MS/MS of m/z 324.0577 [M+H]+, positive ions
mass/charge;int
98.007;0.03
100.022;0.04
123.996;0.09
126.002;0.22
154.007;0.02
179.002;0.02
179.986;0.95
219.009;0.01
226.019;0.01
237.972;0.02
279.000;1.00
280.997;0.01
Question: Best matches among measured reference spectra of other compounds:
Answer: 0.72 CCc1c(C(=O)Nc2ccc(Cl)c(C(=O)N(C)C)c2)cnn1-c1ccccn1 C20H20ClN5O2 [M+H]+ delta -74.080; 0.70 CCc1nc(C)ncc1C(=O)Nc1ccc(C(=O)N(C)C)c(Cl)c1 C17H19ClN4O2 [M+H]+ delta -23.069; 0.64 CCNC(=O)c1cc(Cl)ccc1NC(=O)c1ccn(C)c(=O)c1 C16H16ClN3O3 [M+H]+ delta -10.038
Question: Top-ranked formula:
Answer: C14H14ClN3O2S
Question: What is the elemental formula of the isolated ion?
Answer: C14H15ClN3O2S+
Question: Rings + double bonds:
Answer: 9
Question: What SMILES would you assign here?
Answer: CCNC(=O)c1cc(Cl)ccc1NC(=O)c1scnc1C
Question: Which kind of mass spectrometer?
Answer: Bruker timsTOF Pro 2
Question: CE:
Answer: 40 eV
Question: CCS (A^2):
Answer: 179.6
